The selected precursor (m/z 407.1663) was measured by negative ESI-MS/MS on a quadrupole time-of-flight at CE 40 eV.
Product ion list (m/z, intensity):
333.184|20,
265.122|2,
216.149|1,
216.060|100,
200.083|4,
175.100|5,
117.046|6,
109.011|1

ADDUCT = [M-H]-
NEUTRAL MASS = 408.1732
FORMULA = C21H24N6OS
FRAGMENTS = 216.060 C11H10N3S-, 117.046 C7H5N2-
RDBE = 13
GROUPS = amide; thioether; benzene ring; pyrazole
SMILES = O=C(CSc1nc(C2CC2)n(-c2ccccc2)n1)Nc1ccnn1C1CCCC1
